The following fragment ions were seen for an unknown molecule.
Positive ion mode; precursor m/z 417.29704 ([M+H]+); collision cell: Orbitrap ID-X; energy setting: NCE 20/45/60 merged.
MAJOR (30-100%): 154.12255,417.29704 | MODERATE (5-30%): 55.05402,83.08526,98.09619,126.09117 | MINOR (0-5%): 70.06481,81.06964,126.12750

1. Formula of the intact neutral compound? C22H36N6O2
2. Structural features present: amide; piperidine
3. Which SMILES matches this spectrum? C1CCCC1c1nnc(N2CCC(C(N)=O)CC2)n1CCC(=O)N1CCCCCC1
4. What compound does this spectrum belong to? 1-{4-[3-(azepan-1-yl)-3-oxopropyl]-5-cyclopentyl-4H-1,2,4-triazol-3-yl}piperidine-4-carboxamide
